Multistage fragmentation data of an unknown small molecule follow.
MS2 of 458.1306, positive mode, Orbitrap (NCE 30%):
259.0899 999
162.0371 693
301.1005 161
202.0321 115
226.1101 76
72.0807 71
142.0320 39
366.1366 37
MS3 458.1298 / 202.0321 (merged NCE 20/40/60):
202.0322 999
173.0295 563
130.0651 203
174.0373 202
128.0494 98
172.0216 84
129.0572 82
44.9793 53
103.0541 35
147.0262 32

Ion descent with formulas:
C23H25ClN3O3S+, minus C12H17ClN2O2 gives C11H8NOS+
Name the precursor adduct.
[M+H]+
Which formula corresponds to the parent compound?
C23H24ClN3O3S
Please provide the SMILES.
COc1ccc(Cl)cc1NC(=O)CSc1cn(CC(=O)N2CCCC2)c2ccccc12
